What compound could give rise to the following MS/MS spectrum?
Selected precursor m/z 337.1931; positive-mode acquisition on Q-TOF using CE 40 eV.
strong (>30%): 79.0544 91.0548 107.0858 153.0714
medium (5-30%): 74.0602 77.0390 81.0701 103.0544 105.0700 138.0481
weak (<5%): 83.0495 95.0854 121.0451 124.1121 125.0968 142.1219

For [M+H]+ the neutral molecule weighs 337.1931 - 1.0073 = 336.1858.
Elemental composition C18H25FN2O3 (+2.7 ppm, RDBE 7), picked from 33 formulas within 10 ppm.
Subformula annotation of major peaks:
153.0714 C9H10FO+, loss of C9H16N2O2
107.0858 C8H11+, loss of C10H15FN2O3
105.0700 C8H9+, loss of C10H17FN2O3
81.0701 C6H9+, loss of C12H17FN2O3
79.0544 C6H7+, loss of C12H19FN2O3
77.0390 C6H5+, loss of C12H21FN2O3; phenyl
74.0602 C3H8NO+, loss of C15H18FNO2
Structure: COc1cc(C(C)NC(=O)NC2CCOC(C3CC3)C2)ccc1F (C18H25FN2O3).
